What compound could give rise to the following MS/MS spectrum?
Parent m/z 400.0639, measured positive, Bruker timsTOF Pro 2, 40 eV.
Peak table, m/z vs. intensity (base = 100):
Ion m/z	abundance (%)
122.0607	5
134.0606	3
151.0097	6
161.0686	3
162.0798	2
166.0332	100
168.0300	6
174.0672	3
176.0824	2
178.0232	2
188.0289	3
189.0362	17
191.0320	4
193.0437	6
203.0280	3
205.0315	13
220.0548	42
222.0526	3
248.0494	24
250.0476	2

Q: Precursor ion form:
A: [M+H]+
Q: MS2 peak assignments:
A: 220.0548 C10H10N3OS+, 193.0437 C9H9N2OS+
Q: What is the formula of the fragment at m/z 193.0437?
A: C9H9N2OS+
Q: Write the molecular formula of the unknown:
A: C18H14ClN5O2S
Q: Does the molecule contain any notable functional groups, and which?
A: methoxy; thioether; benzene ring; aryl chloride
Q: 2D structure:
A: COc1ccccc1-n1cnnc1SCc1nc(-c2ccc(Cl)cc2)no1
